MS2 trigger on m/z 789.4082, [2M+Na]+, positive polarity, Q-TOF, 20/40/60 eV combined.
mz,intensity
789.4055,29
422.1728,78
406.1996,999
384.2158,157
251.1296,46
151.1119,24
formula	C23H29NO4
fragments	406.1996 C23H29NNaO4+; 251.1296 C14H19O4+
groups	ester; amide; alcohol; benzene ring
smiles	CC(OC(=O)C12CC3CC(CC(O)(C3)C1)C2)C(=O)N1CCCc2ccccc21
name	1-oxo-1-(1,2,3,4-tetrahydroquinolin-1-yl)propan-2-yl 3-hydroxyadamantane-1-carboxylate
